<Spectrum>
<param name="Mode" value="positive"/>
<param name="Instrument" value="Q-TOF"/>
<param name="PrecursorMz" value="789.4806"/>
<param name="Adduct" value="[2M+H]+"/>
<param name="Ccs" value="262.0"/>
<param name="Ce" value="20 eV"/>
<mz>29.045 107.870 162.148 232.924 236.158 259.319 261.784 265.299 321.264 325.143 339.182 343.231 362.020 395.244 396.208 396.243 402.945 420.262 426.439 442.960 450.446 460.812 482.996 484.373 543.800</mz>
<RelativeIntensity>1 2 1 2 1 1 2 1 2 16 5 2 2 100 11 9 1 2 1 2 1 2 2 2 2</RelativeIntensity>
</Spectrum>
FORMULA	C23H30N4O2
GROUPS	amide; methoxy; benzene ring; indole; piperidine; pyrazole
SMILES	COc1ccc2[nH]cc(C3CCN(C(=O)c4cn(C(C)(C)C)nc4C)CC3)c2c1
